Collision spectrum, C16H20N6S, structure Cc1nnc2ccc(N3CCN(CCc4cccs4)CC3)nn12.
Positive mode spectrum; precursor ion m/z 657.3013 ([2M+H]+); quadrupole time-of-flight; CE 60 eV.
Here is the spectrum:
**dominant [above 30% of base peak]** 329.155
**intermediate [5-30%]** 231.138	231.133	216.115	135.066
**minor [below 5%]** 204.121	203.119	98.081	97.076	83.060
